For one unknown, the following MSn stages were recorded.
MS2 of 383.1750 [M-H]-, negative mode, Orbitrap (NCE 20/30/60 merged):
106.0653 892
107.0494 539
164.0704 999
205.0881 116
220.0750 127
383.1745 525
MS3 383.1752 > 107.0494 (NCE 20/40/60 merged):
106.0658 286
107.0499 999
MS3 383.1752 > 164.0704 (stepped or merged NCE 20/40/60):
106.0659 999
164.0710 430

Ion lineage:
C25H23N2O2- -(C18H16N2O)-> C7H7O-
What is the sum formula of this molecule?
C25H24N2O2
Inferred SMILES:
Cc1ccccc1OCC(=O)NCC(c1ccccc1)c1c[nH]c2ccccc12
Identity:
N-[2-(1H-indol-3-yl)-2-phenylethyl]-2-(2-methylphenoxy)acetamide
